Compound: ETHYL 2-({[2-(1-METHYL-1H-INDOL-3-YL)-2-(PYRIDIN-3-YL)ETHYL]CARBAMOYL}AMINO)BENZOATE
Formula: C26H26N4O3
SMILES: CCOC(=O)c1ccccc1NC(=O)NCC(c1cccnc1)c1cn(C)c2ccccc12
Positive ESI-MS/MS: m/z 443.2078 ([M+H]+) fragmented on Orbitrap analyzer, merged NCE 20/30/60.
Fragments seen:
92.0491 36 C6H6N+
120.0441 406 C7H6NO+
131.0727 23 C9H9N+
132.0805 33 C9H10N+
146.0234 91 C8H4NO2+
147.0551 44 C8H7N2O+
166.0862 42 C9H12NO2+
207.0917 41 C14H11N2+
218.0965 55 C16H12N+
220.0995 22 C15H12N2+
222.1153 501 C15H14N2+
235.1231 140 C16H15N2+
278.1290 999 C17H16N3O+
311.1866 20
443.2075 81 C26H27N4O3+
